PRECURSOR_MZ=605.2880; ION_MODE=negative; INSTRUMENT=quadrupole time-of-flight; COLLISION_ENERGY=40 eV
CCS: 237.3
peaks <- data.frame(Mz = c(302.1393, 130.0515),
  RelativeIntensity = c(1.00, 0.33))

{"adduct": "[2M-H]-", "formula": "C17H21NO4", "smiles": "c1ccc2c(c1)C(CC(=O)N1CCOC(C(=O)O)C1)CCC2"}
